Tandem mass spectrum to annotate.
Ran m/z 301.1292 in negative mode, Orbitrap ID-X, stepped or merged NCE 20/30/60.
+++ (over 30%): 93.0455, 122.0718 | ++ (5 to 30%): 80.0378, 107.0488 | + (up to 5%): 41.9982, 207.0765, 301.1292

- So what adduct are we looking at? [M-H]-
- m/z 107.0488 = C5H5N3-
- m/z 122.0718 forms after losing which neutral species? C9H9NO3
- Predicted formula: C15H18N4O3
- Canonical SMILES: COc1ccc(NC(=O)N2CCc3nc[nH]c3C2)cc1OC
- State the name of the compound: N-(3,4-DIMETHOXYPHENYL)-1H,4H,5H,6H,7H-IMIDAZO[4,5-C]PYRIDINE-5-CARBOXAMIDE
